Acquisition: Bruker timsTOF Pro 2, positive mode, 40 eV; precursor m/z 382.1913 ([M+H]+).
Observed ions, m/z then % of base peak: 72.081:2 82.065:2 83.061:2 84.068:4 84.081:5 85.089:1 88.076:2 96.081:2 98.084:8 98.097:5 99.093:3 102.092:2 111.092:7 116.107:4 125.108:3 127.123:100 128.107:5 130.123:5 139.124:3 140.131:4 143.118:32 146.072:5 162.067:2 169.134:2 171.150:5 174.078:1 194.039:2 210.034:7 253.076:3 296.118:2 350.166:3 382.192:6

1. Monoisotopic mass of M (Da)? 381.1835
2. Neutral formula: C17H27N5O3S
3. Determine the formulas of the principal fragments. 146.072 C8H8N3+; 143.118 C7H15N2O+; 127.123 C7H15N2+; 111.092 C6H11N2+; 98.084 C5H10N2+
4. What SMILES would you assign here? CCC1CN(S(=O)(=O)c2cnc3c(c2)c(C)nn3C)CCN1CCOC
